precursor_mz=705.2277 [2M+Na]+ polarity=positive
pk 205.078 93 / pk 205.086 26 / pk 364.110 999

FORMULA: C18H19N3O2S
FRAGMENTS: 205.078 C9H14N2NaS+
SMILES: O=C(Cc1noc2ccccc12)NCCc1nc2c(s1)CCCC2
INSTRUMENT: Bruker timsTOF Pro 2
COLLISION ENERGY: 20/40/60 eV combined
CCS: 264.5
